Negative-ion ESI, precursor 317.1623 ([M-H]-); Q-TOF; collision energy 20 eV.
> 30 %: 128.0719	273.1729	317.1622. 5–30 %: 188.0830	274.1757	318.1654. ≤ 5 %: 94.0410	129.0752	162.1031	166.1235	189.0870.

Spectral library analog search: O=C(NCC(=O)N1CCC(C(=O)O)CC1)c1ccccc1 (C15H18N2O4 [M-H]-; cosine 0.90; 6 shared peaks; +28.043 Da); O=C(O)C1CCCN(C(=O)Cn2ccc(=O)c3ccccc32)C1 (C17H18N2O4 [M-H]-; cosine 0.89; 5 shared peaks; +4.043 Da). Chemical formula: C16H22N4O3. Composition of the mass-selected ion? C16H21N4O3-. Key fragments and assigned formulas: 273.1729 C15H21N4O-, 188.0830 C10H10N3O-, 166.1235 C10H16NO-, 162.1031 C9H12N3-, 128.0719 C6H10NO2-, 94.0410 C4H4N3-. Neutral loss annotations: CO2 (carbon dioxide) to 273.1729. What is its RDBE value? 8. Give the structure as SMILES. O=C(O)C1CCCCN1C(=O)C1CCN(c2cnccn2)CC1.
